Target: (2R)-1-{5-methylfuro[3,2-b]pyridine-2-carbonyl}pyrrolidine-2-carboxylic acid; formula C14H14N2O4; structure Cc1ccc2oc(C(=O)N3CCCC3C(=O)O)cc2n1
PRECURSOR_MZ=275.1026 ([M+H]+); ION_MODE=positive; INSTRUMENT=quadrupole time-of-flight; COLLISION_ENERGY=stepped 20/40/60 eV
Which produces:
tall: 134.0612 162.0562 231.1136 275.1033. medium: 77.0394 79.0553 104.0504 106.0663. short: 133.0531 160.0405 201.1028 247.1088.
